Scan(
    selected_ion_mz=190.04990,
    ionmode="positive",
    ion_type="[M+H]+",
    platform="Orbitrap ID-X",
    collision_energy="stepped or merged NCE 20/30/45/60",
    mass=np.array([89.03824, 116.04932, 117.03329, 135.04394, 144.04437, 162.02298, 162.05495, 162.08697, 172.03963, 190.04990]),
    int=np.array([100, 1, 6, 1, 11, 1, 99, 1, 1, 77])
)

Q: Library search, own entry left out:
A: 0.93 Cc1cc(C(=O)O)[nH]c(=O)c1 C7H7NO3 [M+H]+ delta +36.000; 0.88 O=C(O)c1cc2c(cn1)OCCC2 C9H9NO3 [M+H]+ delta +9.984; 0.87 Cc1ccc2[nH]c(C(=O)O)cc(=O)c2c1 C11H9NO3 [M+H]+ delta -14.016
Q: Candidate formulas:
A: C10H7NO3 (+0.2 ppm), C8H9F2NS (+1.3 ppm), C5H8ClN5O (+4.7 ppm); 4 CHNOPSFCl formulas within 5 ppm
Q: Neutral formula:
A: C10H7NO3
Q: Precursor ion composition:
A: C10H8NO3+
Q: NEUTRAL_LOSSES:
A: CO (carbon monoxide) to 162.05495, CH2O2 (formic acid (or H2O + CO)) to 144.04437
Q: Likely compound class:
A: Isoquinolines and derivatives
Q: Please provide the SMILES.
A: O=C(O)c1cc2ccccc2c(=O)[nH]1
